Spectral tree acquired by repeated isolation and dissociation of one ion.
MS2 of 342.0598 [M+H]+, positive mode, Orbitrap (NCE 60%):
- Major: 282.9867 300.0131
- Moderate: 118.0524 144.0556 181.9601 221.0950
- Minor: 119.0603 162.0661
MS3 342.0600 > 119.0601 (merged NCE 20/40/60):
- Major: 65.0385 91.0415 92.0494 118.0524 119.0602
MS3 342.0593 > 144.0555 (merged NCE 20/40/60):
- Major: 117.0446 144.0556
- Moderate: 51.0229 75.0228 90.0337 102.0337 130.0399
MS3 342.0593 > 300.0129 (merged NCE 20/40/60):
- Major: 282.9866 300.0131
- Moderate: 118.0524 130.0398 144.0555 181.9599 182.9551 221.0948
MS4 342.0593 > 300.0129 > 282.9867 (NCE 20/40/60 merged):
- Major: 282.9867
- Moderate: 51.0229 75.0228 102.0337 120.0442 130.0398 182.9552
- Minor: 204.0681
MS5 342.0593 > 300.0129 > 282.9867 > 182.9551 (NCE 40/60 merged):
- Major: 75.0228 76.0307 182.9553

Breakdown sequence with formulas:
C17H17BrN3+ -(C9H11Br)-> C8H6N3+
C17H17BrN3+ -(C3H6)-> C14H11BrN3+ -(H3N)-> C14H8BrN2+
1. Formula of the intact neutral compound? C17H16BrN3
2. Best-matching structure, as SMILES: CC(C)Nc1nc(-c2ccc(Br)cc2)nc2ccccc12
